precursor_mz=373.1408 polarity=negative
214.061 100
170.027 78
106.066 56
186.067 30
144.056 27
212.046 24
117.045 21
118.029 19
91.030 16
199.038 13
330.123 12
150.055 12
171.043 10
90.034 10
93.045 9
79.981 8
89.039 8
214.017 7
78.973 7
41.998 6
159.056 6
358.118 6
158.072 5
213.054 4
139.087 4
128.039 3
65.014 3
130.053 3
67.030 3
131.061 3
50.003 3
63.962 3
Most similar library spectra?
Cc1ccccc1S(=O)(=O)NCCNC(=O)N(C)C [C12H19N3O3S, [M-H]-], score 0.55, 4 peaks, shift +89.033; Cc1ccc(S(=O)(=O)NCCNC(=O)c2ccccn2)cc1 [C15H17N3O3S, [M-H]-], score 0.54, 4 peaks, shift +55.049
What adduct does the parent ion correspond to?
[M-H]-
Which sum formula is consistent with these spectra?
C20H18N6O2
Label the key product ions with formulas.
214.061 C11H8N3O2-, 212.046 C11H6N3O2-, 186.067 C10H8N3O-, 144.056 C8H6N3-, 91.030 C5H3N2-
Proposed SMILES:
COc1cccc(-c2cc(NC(=O)c3cccc(-n4cccn4)n3)n(C)n2)c1
Instrument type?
Orbitrap ID-X
Energy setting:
NCE 60
